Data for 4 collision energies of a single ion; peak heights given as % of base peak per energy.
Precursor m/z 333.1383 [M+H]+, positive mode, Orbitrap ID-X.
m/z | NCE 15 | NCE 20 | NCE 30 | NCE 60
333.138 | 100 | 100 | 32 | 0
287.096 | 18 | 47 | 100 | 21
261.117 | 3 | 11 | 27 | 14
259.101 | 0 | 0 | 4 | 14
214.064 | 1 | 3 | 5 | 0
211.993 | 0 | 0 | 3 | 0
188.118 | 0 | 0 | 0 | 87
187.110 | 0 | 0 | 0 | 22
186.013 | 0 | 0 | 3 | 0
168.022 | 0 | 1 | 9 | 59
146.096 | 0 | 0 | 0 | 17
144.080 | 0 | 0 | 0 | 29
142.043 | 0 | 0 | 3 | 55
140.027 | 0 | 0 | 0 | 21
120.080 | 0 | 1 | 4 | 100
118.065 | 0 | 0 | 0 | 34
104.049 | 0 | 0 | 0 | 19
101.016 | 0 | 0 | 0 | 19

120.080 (C8H10N+) becomes the base peak at high energy, while 333.138 (C16H21N4O2S+) holds that role at low energy.
- Assign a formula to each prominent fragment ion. 287.096 C14H15N4OS+, 261.117 C13H17N4S+, 259.101 C13H15N4S+, 168.022 C6H6N3OS+, 146.096 C10H12N+, 144.080 C10H10N+, 142.043 C5H8N3S+, 140.027 C5H6N3S+
- Elemental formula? C16H20N4O2S
- Which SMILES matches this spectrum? CCOC(=O)c1sc(N2CCN(c3ccccc3)CC2)nc1N
